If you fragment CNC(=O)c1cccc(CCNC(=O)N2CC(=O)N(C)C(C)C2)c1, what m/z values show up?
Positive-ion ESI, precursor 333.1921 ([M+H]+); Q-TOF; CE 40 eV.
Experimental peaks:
72.082 [107] = C4H10N+; 99.092 [999] = C5H11N2+; 100.076 [101] = C5H10NO+; 101.108 [418] = C5H13N2+; 105.070 [66] = C8H9+; 125.071 [48] = C6H9N2O+; 127.087 [797] = C6H11N2O+; 129.103 [828] = C6H13N2O+; 131.050 [139] = C9H7O+; 161.108 [60] = C10H13N2+; 162.092 [211] = C10H12NO+; 174.056 [299] = C10H8NO2+; 187.087 [55] = C11H11N2O+; 205.098 [125] = C11H13N2O2+; 245.129 [127] = C14H17N2O2+
Collision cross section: 173.7
